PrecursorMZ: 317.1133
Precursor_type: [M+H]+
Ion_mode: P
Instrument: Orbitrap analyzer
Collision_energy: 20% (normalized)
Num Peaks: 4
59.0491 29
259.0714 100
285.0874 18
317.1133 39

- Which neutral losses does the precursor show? CH4O (methanol) to 285.0874
- Molecular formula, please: C16H16N2O5
- Report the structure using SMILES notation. COCCOc1cc(C(=O)Nc2ccc3c(c2)OCO3)ccn1
